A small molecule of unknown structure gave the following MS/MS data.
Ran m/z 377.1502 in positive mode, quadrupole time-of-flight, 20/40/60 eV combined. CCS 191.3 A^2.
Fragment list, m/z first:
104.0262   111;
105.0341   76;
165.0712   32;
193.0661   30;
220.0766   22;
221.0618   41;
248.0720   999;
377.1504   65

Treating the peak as [M+H]+ leaves a neutral of 377.1502 - 1.0073 = 376.1429 Da.
Formula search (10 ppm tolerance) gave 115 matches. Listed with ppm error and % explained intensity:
C15H20N8O2S -0.2 ppm, 100%
C15H26ClN4O3P -0.5 ppm, 94%
C13H22FN6O4P +1.3 ppm, 100%
C22H20N2O4 +1.6 ppm, 100%
C12H18F2N8O4 +2.7 ppm, 100%
Result: C22H20N2O4 (+1.6 ppm, RDBE 14). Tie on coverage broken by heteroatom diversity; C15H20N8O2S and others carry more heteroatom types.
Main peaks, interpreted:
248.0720 C16H10NO2+, loss of C6H11NO2
105.0341 C7H5O+, loss of C15H16N2O3; benzoyl
104.0262 C7H4O+, loss of C15H17N2O3
Match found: C22H20N2O4 / O=C(O)C1CCN(C(=O)c2ccccc2-c2ncc(-c3ccccc3)o2)CC1
